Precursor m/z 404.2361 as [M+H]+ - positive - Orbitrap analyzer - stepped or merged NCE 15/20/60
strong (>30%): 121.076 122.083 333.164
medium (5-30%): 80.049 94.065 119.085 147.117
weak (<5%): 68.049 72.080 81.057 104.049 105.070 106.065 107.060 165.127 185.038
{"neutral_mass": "403.2293", "precursor_ion": "C22H34N3O2S+", "fragments": "333.164 C18H25N2O2S+, 147.117 C11H15+, 122.083 C7H10N2+, 121.076 C7H9N2+, 106.065 C7H8N+, 94.065 C6H8N+, 80.049 C5H6N+", "neutral_losses": "C4H9N (pyrrolidine) to 333.164", "formula": "C22H33N3O2S", "rdbe": "8", "groups": "tertiary amine, sulfonamide, benzene ring, pyrrolidine", "smiles": "Cc1c(C)c(C)c(S(=O)(=O)NCC(c2cccn2C)N2CCCC2)c(C)c1C"}
